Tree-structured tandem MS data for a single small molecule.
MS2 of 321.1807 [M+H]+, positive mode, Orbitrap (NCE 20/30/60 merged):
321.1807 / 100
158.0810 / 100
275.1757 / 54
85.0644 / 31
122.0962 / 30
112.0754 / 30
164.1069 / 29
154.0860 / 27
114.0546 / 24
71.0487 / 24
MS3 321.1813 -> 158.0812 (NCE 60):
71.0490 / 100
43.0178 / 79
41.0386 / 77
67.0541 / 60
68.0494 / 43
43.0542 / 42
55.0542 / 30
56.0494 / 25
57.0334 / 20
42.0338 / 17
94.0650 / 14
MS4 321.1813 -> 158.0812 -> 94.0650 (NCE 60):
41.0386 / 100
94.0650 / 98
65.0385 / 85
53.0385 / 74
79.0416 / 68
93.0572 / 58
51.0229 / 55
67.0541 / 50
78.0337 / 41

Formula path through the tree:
C17H25N2O4+ -(C10H13NO)-> C7H12NO3+ -(CH4O3)-> C6H8N+
Q: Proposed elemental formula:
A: C17H24N2O4
Q: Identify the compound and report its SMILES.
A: CCc1ccccc1NC(=O)CC(NCC1CCCO1)C(=O)O
